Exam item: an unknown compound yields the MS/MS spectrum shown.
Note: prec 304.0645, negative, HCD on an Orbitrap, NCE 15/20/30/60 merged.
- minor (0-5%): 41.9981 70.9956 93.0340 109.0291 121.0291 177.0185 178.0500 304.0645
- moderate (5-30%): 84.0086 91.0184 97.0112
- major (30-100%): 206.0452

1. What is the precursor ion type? [M-H]-
2. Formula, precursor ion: C15H14NO4S-
3. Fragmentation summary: 206.0452 C10H8NO4-, 97.0112 C5H5S-, 91.0184 C6H3O-, 84.0086 C3H2NO2-, 41.9981 CNO-
4. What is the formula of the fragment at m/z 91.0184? C6H3O-
5. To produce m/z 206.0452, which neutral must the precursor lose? C5H6S
6. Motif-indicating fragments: 41.9981 = cyanate
7. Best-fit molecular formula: C15H15NO4S
8. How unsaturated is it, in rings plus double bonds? 9
9. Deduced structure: Cc1ccsc1C(O)CNC(=O)c1ccc2c(c1)OCO2
